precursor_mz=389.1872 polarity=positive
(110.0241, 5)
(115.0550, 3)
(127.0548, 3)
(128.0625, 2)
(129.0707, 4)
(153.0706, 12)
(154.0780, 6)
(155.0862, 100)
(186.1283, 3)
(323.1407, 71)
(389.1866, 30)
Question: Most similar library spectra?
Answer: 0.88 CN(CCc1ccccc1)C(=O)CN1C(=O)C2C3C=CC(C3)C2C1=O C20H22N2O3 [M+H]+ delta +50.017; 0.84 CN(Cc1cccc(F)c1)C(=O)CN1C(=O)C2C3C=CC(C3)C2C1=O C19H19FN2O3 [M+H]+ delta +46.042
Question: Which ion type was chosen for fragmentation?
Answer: [M+H]+
Question: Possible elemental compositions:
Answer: C12H27F2N6O4P (-0.1 ppm), C15H31Cl2FN4O2 (-2.3 ppm), C24H24N2O3 (+3.2 ppm), C17H35ClFO2PS (+8.1 ppm); 96 CHNOPSFCl formulas within 10 ppm
Question: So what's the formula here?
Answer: C24H24N2O3
Question: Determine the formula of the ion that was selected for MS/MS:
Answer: C24H25N2O3+
Question: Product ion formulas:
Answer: 323.1407 C19H19N2O3+; 155.0862 C12H11+; 154.0780 C12H10+; 153.0706 C12H9+; 110.0241 C5H4NO2+
Question: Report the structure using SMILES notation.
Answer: c1cccc2c(CCN(C)C(=O)CN3C(=O)C4C5C=CC(C5)C4C3=O)cccc12
Question: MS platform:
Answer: Bruker timsTOF Pro 2
Question: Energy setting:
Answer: stepped 20/40/60 eV
Question: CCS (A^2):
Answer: 184.6
